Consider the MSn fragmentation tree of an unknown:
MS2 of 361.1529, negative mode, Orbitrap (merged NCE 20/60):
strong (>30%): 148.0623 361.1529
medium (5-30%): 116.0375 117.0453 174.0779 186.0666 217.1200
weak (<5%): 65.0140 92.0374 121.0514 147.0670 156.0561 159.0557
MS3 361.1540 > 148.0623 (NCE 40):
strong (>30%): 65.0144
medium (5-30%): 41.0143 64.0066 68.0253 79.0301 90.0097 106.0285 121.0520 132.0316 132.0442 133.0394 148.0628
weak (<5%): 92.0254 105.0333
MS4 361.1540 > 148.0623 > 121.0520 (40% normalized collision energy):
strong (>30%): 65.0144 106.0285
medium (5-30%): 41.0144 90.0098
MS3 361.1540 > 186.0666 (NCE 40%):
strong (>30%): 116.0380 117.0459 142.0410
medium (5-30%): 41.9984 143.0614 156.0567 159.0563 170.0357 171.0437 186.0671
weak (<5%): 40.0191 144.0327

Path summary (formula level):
C18H17N8O- -(C12H11N3O)-> C6H6N5- -(CHN)-> C5H5N4-
C18H17N8O- -(C8H9N5)-> C10H8N3O-
- Ion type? [M-H]-
- Which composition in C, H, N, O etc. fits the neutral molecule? C18H18N8O
- Identify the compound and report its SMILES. Cn1ncc2c(N3CCN(C(=O)c4ccc5nc[nH]c5c4)CC3)ncnc21
